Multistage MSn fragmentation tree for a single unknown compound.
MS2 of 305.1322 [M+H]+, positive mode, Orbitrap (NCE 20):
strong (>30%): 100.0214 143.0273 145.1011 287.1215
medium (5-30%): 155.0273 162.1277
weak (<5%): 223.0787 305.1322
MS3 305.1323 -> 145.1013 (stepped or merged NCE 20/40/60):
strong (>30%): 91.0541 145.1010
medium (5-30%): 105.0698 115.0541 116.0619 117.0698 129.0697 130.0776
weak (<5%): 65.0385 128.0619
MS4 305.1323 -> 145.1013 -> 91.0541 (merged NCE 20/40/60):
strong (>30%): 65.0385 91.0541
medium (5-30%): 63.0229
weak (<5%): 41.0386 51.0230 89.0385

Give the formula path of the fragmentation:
C16H21N2O2S+ -(C5H8N2O2S)-> C11H13+ -(C4H6)-> C7H7+
- Molecular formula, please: C16H20N2O2S
- Structure, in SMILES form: CC(O)(CCc1ccccc1)CNC(=O)Nc1cccs1
